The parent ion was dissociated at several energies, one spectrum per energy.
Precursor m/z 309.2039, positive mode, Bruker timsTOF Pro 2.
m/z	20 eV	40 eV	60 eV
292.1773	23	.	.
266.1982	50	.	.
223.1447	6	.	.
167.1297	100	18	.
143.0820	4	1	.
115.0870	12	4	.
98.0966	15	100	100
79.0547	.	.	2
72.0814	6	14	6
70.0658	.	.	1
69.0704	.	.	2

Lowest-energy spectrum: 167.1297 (C8H15N4+) on top. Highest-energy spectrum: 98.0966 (C6H12N+) on top.
1. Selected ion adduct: [M+H]+
2. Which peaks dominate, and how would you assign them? 292.1773 C14H22N5O2+, 266.1982 C13H24N5O+, 167.1297 C8H15N4+, 115.0870 C5H11N2O+, 98.0966 C6H12N+, 72.0814 C4H10N+
3. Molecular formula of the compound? C14H24N6O2
4. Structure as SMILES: CCCC(NC(N)=O)C(=O)N1CCC(Cn2cncn2)CC1
